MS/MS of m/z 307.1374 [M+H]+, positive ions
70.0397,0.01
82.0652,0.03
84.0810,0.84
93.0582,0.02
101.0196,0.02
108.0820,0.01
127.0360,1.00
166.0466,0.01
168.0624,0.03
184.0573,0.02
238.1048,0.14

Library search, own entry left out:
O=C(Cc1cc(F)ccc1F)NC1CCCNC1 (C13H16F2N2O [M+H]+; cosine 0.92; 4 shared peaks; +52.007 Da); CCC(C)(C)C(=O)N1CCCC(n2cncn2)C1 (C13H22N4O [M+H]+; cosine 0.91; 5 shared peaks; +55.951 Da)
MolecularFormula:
C15H16F2N4O
Are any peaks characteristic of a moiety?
84.0810 = tetrahydropyridinium (piperidine type)
Proposed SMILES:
O=C(Cc1ccc(F)c(F)c1)N1CCC(n2ccnn2)CC1
Which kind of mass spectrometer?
Bruker timsTOF Pro 2
Energy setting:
40 eV
Collision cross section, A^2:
167.1
